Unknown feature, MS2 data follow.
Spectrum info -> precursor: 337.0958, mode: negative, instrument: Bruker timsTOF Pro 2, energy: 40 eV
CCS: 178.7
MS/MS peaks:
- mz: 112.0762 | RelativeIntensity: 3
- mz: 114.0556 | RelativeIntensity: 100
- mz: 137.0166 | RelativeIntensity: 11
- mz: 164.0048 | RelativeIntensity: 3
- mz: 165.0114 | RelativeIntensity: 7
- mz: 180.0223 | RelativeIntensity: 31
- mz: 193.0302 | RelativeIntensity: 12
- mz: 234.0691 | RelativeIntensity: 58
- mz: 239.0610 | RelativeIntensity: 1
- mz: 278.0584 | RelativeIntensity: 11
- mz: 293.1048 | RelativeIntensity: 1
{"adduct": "[M-H]-", "neutral_mass": "338.1033", "precursor_ion": "C16H18ClN2O4-", "fragments": "278.0584 C14H13ClNO3-; 234.0691 C13H13ClNO-; 180.0223 C9H7ClNO-; 165.0114 C9H6ClO-; 164.0048 C9H5ClO-; 137.0166 C8H6Cl-; 114.0556 C5H8NO2-", "formula": "C16H19ClN2O4", "rdbe": "8", "groups": "carboxylic acid, amide, benzene ring, pyrrolidine, aryl chloride", "smiles": "c1cc(Cl)ccc1C(CC(=O)N1CCC(C(=O)O)C1)NC(C)=O"}
